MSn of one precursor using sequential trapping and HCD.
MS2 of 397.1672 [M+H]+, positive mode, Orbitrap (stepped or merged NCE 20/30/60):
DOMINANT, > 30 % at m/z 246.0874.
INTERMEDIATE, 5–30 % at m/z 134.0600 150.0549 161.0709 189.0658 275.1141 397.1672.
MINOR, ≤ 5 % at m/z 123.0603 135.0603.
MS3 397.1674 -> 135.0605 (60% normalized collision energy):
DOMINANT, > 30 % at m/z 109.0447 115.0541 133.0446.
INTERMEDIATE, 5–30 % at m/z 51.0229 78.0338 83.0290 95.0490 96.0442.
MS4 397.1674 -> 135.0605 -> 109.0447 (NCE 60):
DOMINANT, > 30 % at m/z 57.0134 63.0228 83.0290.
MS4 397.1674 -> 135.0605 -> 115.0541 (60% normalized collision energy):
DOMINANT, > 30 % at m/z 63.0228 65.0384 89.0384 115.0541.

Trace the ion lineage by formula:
C21H22FN4O3+ -(C12H14N4O3)-> C9H8F+ -(C2H2)-> C7H6F+
C21H22FN4O3+ -(C12H14N4O3)-> C9H8F+ -(FH)-> C9H7+
1. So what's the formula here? C21H21FN4O3
2. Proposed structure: CCc1c(C(=O)N2CCC2c2cccc(F)c2)cnc2c1c(=O)n(C)c(=O)n2C
